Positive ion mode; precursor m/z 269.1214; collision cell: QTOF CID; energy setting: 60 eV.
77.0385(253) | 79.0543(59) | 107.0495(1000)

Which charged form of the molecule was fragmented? [M+H]+
Computed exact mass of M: 268.1136
Candidate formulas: C12H14F2N4O (+2.1 ppm), C11H19ClF2N2O (-4.8 ppm), C11H18F2O5 (+7.1 ppm); 18 CHNOPSFCl formulas within 10 ppm
Q: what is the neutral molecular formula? C12H14F2N4O
Number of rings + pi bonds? 7
Q: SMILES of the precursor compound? Cc1nc(NCc2ccc(OC(F)F)cc2)n(C)n1
